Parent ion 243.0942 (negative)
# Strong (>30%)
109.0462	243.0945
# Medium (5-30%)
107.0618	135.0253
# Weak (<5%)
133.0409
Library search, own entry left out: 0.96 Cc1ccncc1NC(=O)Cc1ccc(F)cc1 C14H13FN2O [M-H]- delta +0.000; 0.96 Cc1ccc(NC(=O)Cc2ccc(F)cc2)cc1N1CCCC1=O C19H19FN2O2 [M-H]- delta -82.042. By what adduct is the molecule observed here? [M-H]-. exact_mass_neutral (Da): 244.1012. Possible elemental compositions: C6H15ClF2N6 (0.0 ppm), C14H13FN2O (+1.2 ppm), C7H10F2N8 (+7.5 ppm), C9H16N4O2S (+8.5 ppm); 13 CHNOPSFCl formulas within 10 ppm. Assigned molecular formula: C14H13FN2O. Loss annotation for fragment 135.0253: C6H8N2. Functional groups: amide, benzene ring, pyridine, aryl fluoride. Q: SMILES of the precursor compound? Cc1ncccc1NC(=O)Cc1ccc(F)cc1. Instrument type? Bruker timsTOF Pro 2. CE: stepped 20/40/60 eV. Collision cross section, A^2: 156.2.
